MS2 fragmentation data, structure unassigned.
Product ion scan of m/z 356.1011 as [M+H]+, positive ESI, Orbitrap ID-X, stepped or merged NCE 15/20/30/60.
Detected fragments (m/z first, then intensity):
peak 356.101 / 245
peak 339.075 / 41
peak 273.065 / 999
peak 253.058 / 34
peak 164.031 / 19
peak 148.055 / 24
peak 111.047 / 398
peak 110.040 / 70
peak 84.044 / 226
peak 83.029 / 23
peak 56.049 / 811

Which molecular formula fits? C16H13F4N3O2. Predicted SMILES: N(C(=O)C1(N)CC1)c1ccc(Oc2ccc(C(F)(F)F)cn2)c(F)c1.
